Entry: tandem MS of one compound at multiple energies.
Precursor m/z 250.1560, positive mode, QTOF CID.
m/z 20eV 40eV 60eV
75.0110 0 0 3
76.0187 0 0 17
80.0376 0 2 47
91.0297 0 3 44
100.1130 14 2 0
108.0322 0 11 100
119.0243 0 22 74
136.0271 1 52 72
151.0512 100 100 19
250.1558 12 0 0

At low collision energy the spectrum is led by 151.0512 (C7H7N2O2+); at high energy, 108.0322 (C5H4N2O+) takes over.
Adduct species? [M+H]+
Based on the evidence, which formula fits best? C13H19N3O2
Which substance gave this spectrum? N-(6-methoxypyridin-3-yl)-3-methylpiperidine-1-carboxamide
Structure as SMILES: c1cc(OC)ncc1NC(=O)N1CCCC(C)C1
